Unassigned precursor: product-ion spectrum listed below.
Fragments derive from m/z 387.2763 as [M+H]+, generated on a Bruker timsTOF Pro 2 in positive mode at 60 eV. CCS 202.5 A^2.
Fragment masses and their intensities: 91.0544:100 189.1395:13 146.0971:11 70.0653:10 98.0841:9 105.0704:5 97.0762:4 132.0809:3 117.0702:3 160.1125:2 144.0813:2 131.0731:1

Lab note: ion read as [M+H]+, so M = 387.2763 - 1.0073 = 386.2690 Da.
26 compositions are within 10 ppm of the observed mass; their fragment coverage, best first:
C22H34N4O2 +2.2 ppm, 100%
C27H34N2 -8.2 ppm, 100%
C18H30N10 +9.1 ppm, 100%
C22H34N4O2 and C27H34N2 tie on the fragments. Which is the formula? C22H34N4O2 (+2.2 ppm, RDBE 8).
Product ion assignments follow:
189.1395 C12H17N2+, loss of C10H18N2O2
146.0971 C10H12N+, loss of C12H23N3O2
105.0704 C8H9+, loss of C14H26N4O2
98.0841 C5H10N2+, loss of C17H25N2O2
97.0762 C5H9N2+, loss of C17H26N2O2
91.0544 C7H7+, loss of C15H28N4O2; benzyl/tropylium
70.0653 C4H8N+, loss of C18H27N3O2
The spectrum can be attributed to 2-{1-[2-(4-benzylpiperazin-1-yl)acetyl]piperidin-2-yl}-N-ethylacetamide, C22H34N4O2, CCNC(=O)CC1CCCCN1C(=O)CN1CCN(Cc2ccccc2)CC1.
